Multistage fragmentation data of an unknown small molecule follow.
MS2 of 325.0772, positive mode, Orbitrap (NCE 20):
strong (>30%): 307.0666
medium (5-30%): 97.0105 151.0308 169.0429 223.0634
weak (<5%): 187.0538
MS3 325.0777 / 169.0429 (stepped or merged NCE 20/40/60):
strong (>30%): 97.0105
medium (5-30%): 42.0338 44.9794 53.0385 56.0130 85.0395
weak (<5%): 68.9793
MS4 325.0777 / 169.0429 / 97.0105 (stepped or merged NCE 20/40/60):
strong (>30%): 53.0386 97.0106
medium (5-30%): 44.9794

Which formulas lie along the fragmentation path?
C15H18ClN2O2S+, minus C8H9ClO gives C7H9N2OS+, minus C2H4N2O gives C5H5S+
adduct	[M+H]+
formula	C15H17ClN2O2S
smiles	O=C(NCCC(O)c1cccc(Cl)c1)NCc1cccs1
